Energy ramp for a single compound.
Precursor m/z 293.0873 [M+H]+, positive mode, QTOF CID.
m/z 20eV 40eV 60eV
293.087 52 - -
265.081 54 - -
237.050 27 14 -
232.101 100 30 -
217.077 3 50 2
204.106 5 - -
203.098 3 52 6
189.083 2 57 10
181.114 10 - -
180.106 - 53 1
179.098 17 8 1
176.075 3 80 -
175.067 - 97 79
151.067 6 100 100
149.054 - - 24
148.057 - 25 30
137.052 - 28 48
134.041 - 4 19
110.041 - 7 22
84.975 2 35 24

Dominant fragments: 189.083 C11H10FN2+, 181.114 C10H14FN2+, 180.106 C10H13FN2+, 179.098 C10H12FN2+, 176.075 C10H9FN2+, 175.067 C10H8FN2+, 151.067 C8H8FN2+, 148.057 C9H7FN+
Molecular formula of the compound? C13H13FN4OS
SMILES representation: CN1CCCN(C(=O)c2csnn2)c2ccc(F)cc21
